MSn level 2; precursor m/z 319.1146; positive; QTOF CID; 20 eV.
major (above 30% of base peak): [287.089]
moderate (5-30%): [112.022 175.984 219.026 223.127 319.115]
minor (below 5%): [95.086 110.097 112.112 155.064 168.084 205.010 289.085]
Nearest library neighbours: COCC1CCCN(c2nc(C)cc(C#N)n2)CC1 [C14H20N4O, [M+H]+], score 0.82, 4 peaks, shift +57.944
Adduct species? [M+H]+
neutral_monoisotopic_mass: 318.1072
Possible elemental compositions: C13H22N2O3S2 (+0.4 ppm), C12H22Cl2F2N2O (-1.3 ppm), C9H18F3N4O3P (+1.5 ppm), C10H21ClF2N4OS (-6.1 ppm), C17H18O6 (-9.5 ppm); 63 CHNOPSFCl formulas within 10 ppm
Formula: C13H22N2O3S2
Key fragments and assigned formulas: 287.089 C12H19N2O2S2+; 219.026 C7H11N2O2S2+; 205.010 C6H9N2O2S2+; 175.984 C5H6NO2S2+; 112.022 C5H6NS+
Losses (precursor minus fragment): CH4O (methanol) to 287.089
Structure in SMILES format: CCc1ncc(S(=O)(=O)N2CCCC(C)(OC)CC2)s1
